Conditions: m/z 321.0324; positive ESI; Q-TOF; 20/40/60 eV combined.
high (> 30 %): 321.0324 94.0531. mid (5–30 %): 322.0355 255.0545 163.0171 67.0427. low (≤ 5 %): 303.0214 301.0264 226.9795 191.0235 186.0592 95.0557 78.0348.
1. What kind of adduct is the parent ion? [M+H]+
2. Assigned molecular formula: C12H8F4N2O2S
3. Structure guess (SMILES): c1cccc(NS(=O)(=O)c2ccc(F)c(C(F)(F)F)c2)n1
